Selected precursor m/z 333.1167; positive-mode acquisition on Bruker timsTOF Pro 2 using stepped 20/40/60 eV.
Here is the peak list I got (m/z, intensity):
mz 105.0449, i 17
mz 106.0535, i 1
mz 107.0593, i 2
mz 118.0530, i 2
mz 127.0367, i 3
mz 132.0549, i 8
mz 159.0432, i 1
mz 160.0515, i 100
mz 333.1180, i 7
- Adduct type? [M+H]+
- Give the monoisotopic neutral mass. 332.1085
- Write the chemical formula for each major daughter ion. 132.0549 C7H6N3+
- Formula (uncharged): C16H14F2N4O2
- Connectivity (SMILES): Cc1nn2cccnc2c1C(=O)NCCOc1ccc(F)c(F)c1
